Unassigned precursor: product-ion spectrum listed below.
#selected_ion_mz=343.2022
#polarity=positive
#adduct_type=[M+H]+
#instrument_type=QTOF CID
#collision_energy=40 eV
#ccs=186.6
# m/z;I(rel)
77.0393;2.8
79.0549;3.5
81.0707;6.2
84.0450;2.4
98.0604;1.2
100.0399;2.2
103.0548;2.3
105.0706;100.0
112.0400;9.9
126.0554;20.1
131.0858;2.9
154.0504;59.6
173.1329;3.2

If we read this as [M+H]+, the neutral should be 343.2022 - 1.0073 = 342.1949 Da.
10 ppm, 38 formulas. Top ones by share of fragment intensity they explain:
C17H27FN2O4 -1.6 ppm, 100%
C20H26N2O3 +1.7 ppm, 100%
C14H27N6O2P +4.7 ppm, 100%
Tied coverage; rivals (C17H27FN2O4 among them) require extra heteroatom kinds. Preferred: C20H26N2O3, +1.7 ppm, RDBE 9.
Assign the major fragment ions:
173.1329 C13H17+, loss of C7H10N2O3
154.0504 C7H8NO3+, loss of C13H19N
126.0554 C6H8NO2+, loss of C14H19NO
112.0400 C5H6NO2+, loss of C15H21NO
105.0706 C8H9+, loss of C12H18N2O3
81.0707 C6H9+, loss of C14H18N2O3
79.0549 C6H7+, loss of C14H20N2O3
Cleavage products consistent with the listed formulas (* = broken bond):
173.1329 *CC1(c2cccc(C)c2)CCCC1
154.0504 *C(=O)CCN1C(=O)CCC1=O
126.0554 *CCN1C(=O)CCC1=O
112.0400 *CN1C(=O)CCC1=O
The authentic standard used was 3-(2,5-dioxopyrrolidin-1-yl)-N-{[1-(3-methylphenyl)cyclopentyl]methyl}propanamide, C20H26N2O3, SMILES Cc1cccc(C2(CNC(=O)CCN3C(=O)CCC3=O)CCCC2)c1.
